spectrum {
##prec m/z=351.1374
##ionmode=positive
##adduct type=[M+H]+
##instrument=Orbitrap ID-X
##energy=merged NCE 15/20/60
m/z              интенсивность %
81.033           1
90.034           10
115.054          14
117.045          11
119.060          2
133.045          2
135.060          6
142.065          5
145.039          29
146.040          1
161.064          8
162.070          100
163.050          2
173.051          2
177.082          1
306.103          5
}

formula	C18H15FN6O
groups	amide, benzene ring, indole, aryl fluoride
smiles	O=C(NCCc1c[nH]c2ccc(F)cc12)c1ccccc1-n1cnnn1
